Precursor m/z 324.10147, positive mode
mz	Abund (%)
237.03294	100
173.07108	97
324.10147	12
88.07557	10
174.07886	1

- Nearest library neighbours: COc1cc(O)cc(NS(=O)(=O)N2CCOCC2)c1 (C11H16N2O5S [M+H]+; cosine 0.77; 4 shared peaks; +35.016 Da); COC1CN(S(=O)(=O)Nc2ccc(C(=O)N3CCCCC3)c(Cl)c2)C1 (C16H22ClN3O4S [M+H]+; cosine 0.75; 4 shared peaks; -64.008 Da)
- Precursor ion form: [M+H]+
- Which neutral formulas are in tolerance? C12H11F2N7O2 (-0.1 ppm), C14H17N3O4S (+0.7 ppm), C9H20F2NO7P (-1.1 ppm), C16H19Cl2N3 (-4.4 ppm); 36 CHNOPSFCl formulas within 5 ppm
- MolecularFormula: C14H17N3O4S
- Ion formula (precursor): C14H18N3O4S+
- Which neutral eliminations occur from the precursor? C4H9NO (morpholine) to 237.03294
- Sum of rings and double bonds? 8
- functional_groups: methoxy; aniline nitrogen; sulfonamide; benzene ring; pyridine; morpholine
- Annotated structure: COc1ccc2cccc(NS(=O)(=O)N3CCOCC3)c2n1
- MS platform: Orbitrap ID-X
- CE: 15% (normalized)
